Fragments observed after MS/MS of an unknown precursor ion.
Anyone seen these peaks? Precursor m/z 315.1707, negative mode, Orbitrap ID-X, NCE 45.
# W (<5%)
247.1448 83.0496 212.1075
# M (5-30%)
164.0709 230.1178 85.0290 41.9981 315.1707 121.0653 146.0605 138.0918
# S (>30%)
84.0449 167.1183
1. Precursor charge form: [M-H]-
2. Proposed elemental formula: C18H24N2O3
3. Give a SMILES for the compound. CCc1ccc(O)c(C(=O)N2CCC(NC(=O)C3CC3)CC2)c1
